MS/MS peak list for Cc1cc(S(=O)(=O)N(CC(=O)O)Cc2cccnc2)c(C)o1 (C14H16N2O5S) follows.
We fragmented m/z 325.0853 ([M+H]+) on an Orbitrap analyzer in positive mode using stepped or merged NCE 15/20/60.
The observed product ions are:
strong (>30%): 325.0852 [C14H17N2O5S+] 121.0757 [C7H9N2+] 93.0570 [C6H7N+]
medium (5-30%): 92.0491 [C6H6N+] 94.0648 [C6H8N+] 119.0601 [C7H7N2+] 65.0383 [C5H5+]
weak (<5%): 107.0601 [C6H7N2+]
